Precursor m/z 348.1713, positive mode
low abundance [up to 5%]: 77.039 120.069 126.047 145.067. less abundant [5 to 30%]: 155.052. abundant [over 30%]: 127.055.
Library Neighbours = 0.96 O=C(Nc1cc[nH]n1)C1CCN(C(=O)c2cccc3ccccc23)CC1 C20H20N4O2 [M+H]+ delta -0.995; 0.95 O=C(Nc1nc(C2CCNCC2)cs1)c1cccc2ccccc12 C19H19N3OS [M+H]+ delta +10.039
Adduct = [M+H]+
Candidate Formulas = C15H27Cl2N5 (-0.9 ppm), C18H22FN3O3 (-1.4 ppm), C21H21N3O2 (+1.9 ppm), C18H22F5N (-9.3 ppm); 52 CHNOPSFCl formulas within 10 ppm
Formula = C21H21N3O2
Fragments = 155.052 C11H7O+; 127.055 C10H7+
Smiles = O=C(NCc1cccc(N2CCOCC2)n1)c1ccc2ccccc2c1
Instrument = Bruker timsTOF Pro 2
Collision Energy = 60 eV
Ccs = 187.4
